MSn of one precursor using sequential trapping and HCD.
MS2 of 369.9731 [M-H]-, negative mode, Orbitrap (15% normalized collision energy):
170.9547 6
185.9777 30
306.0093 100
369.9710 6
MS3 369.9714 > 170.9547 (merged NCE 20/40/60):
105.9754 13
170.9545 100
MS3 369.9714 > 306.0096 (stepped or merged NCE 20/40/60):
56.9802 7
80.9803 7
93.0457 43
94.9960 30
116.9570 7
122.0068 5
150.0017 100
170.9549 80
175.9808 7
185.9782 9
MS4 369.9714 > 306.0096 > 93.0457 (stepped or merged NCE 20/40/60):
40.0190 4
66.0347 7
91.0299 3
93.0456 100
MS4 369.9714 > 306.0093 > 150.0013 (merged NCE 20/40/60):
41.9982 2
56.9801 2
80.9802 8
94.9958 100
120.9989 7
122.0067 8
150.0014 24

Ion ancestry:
C13H9ClN3O4S2- -(O2S)-> C13H9ClN3O2S- -(C8H4ClNO2S)-> C5H5N2-
C13H9ClN3O4S2- -(O2S)-> C13H9ClN3O2S- -(C6H5ClN2O)-> C7H4NOS-
- From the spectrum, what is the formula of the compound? C13H10ClN3O4S2
- Likely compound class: Organic acids and derivatives > Carboxylic acids and derivatives > Amino acids, peptides, and analogues
- Candidate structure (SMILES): s1c(Cl)cc2c1C(O)=C(C(=O)Nc1ccccn1)N(C)S2(=O)=O
- Name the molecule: Lornoxicam
